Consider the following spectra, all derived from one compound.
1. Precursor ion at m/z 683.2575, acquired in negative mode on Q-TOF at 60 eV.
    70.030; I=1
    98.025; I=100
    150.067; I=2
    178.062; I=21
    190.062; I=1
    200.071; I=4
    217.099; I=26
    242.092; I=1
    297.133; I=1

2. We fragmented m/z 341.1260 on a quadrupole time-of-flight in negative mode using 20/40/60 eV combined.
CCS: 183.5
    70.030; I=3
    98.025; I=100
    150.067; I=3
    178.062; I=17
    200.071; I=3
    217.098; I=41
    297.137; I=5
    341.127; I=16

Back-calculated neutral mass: 342.1324 from 683.2575 as [2M-H]-, 342.1333 from 341.1260 as [M-H]-.
Q: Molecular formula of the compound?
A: C17H18N4O4
Q: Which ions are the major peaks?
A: from the [2M-H]- precursor, 217.099 C12H13N2O2-; 200.071 C12H10NO2-; 178.062 C8H8N3O2-; 98.025 C4H4NO2-
Q: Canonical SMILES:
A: c1cc(C)ccc1N1CC(C(=O)Nc2ccn(CC(=O)O)n2)CC1=O
